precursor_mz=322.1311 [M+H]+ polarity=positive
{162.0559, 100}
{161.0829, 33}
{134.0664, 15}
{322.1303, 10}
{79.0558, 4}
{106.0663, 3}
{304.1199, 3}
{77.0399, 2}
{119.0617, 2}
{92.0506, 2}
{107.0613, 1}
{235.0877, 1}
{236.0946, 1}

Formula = C17H15N5O2
Precursor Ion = C17H16N5O2+
Fragments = 162.0559 C9H8NO2+, 161.0829 C8H9N4+, 79.0558 C6H7+
Smiles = O=C(Nc1ccc(-c2nnc[nH]2)cc1)c1cc2c([nH]c1=O)CCC2
Name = 2-oxo-N-[4-(4H-1,2,4-triazol-3-yl)phenyl]-1H,2H,5H,6H,7H-cyclopenta[b]pyridine-3-carboxamide
Instrument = Bruker timsTOF Pro 2
Collision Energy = stepped 20/40/60 eV
Ccs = 184.8
